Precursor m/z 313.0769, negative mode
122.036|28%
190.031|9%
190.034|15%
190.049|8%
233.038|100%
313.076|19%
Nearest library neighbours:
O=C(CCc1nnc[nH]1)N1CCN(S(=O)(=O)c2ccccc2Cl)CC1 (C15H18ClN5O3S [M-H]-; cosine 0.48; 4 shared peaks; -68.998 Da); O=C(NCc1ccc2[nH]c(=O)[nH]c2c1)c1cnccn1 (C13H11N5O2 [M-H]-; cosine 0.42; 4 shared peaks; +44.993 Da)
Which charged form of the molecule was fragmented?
[M-H]-
Formula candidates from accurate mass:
C15H14N4O2S (+1.4 ppm), C10H9F3N8O (-3.1 ppm), C12H18ClF3N2S (+3.3 ppm), C18H16FO2P (-9.6 ppm); 65 CHNOPSFCl formulas within 10 ppm
Provide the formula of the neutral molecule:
C15H14N4O2S
Top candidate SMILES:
COc1ccc(-c2ncc(C(=O)NCc3ncc[nH]3)s2)cc1
Instrument:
Bruker timsTOF Pro 2
Collision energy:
20 eV
Collision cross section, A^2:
179.0
